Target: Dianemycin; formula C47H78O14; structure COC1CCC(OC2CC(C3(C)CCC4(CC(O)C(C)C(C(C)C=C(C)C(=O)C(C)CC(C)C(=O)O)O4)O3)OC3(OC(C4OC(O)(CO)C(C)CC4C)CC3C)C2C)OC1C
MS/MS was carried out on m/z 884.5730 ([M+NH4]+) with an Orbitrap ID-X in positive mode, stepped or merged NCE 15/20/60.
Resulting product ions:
idx;mz;RelativeIntensity
1;55.054;0.045
2;69.070;0.158
3;85.065;0.076
4;93.070;0.058
5;95.049;0.123
6;95.085;0.046
7;107.085;0.112
8;109.065;0.053
9;111.080;0.045
10;121.065;0.072
11;121.101;0.067
12;125.096;0.229
13;129.091;0.050
14;149.096;0.225
15;235.169;0.082
16;253.180;1.000
